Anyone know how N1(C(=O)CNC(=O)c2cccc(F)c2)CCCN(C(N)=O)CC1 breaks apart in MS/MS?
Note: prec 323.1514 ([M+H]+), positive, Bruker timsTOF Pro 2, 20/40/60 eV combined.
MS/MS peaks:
**INTENSE [above 30% of base peak]** 95.0293 [C6H4F+] 101.1076 [C5H13N2+] 123.0244 [C7H4FO+] 127.0870 [C6H11N2O+]
**MODERATE [5-30%]** 99.0555 [C4H7N2O+] 99.0918 [C5H11N2+] 144.1133 [C6H14N3O+] 152.0507 [C8H7FNO+] 180.0458 [C9H7FNO2+] 280.1454 [C14H19FN3O2+] 306.1251 [C15H17FN3O3+] 323.1516 [C15H20FN4O3+]
Ion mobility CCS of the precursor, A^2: 168.7
